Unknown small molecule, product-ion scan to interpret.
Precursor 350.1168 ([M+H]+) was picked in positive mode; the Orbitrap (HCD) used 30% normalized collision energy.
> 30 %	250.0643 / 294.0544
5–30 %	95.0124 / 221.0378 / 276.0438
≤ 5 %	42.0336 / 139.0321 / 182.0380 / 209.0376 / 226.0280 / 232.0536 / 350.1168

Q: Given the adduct [M+H]+, what is the neutral mass? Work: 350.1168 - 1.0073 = 349.1095 Da.
Accurate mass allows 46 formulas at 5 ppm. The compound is C16H19N3O4S (-0.3 ppm, 9 rings plus double bonds).
Peak-by-peak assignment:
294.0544 C12H12N3O4S+, loss of butene (C4H8)
276.0438 C12H10N3O3S+, loss of C4H10O
250.0643 C11H12N3O2S+, loss of C5H8O2 (Boc group as isobutene + CO2)
221.0378 C10H9N2O2S+, loss of C6H11NO2
209.0376 C9H9N2O2S+, loss of C7H11NO2
182.0380 C7H8N3OS+, loss of C9H12O3
95.0124 C5H3O2+, loss of C11H17N3O2S
Result: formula C16H19N3O4S, SMILES CC(C)(C)OC(=O)N1CCc2nc(NC(=O)c3ccoc3)sc2C1
